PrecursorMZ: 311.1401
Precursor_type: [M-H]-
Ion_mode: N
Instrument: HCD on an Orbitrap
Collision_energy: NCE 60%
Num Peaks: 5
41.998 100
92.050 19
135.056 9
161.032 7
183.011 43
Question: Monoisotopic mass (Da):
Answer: 312.1474
Question: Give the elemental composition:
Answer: C18H20N2O3
Question: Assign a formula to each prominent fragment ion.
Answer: 135.056 C7H7N2O-, 92.050 C6H6N-, 41.998 CNO-
Question: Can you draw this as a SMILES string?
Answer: C(=O)(NCc1ccc(C(C)C)cc1)c1cc(C(=O)O)cnc1C
